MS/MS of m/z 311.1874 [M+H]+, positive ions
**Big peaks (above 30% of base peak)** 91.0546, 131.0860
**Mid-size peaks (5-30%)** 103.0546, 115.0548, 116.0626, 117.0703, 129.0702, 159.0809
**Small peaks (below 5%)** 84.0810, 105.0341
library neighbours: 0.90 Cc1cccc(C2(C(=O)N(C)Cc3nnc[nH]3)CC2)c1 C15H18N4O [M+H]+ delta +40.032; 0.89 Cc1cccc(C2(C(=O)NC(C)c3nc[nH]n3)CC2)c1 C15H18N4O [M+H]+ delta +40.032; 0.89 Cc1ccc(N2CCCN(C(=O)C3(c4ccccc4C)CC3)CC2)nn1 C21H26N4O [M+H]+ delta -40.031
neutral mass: 310.1794
candidate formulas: C18H22N4O (+2.5 ppm), C14H27FO6 (+3.1 ppm), C10H26N6O3S (+4.6 ppm), C13H28FN2O3P (-6.6 ppm), C12H27ClN4O3 (+9.5 ppm); 23 CHNOPSFCl formulas within 10 ppm
formula: C18H22N4O
fragments: 159.0809 C11H11O+, 131.0860 C10H11+, 129.0702 C10H9+, 117.0703 C9H9+, 91.0546 C7H7+
smiles: O=C(N1CCC(n2ccnn2)CC1)C1(Cc2ccccc2)CC1
instrument: Bruker timsTOF Pro 2
collision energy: 40 eV
ccs: 169.7
